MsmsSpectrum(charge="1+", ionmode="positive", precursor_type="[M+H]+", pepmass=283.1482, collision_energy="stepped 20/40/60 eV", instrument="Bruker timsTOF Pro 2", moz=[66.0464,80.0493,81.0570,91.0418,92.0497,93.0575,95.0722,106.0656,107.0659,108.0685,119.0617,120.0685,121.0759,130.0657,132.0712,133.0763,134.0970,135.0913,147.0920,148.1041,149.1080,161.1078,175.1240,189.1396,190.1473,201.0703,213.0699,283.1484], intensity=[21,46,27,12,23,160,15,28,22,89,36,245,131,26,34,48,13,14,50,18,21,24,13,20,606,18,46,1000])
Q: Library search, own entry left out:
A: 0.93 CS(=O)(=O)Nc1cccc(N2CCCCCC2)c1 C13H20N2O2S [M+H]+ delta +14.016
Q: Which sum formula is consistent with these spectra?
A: C14H22N2O2S
Q: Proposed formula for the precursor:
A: C14H23N2O2S+
Q: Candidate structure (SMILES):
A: CCS(=O)(=O)Nc1cccc(N2CCCCCC2)c1
Q: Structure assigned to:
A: N-[3-(azepan-1-yl)phenyl]ethane-1-sulfonamide
